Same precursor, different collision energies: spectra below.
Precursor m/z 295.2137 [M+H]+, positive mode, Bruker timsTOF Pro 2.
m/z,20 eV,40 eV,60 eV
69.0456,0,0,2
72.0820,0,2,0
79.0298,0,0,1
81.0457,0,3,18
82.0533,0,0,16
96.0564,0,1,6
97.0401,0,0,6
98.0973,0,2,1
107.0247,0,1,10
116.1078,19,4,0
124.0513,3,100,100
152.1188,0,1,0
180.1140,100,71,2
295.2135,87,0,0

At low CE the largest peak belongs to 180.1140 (C9H14N3O+); by high CE, 124.0513 (C5H6N3O+) is largest.
Question: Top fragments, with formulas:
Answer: 180.1140 C9H14N3O+; 124.0513 C5H6N3O+; 116.1078 C6H14NO+; 107.0247 C5H3N2O+; 82.0533 C4H6N2+; 81.0457 C4H5N2+
Question: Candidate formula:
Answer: C15H26N4O2
Question: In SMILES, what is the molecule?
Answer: CCCCn1ncc(NC(=O)N2CCCOC(C)C2)c1C
Question: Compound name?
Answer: N-(1-butyl-5-methyl-1H-pyrazol-4-yl)-2-methyl-1,4-oxazepane-4-carboxamide
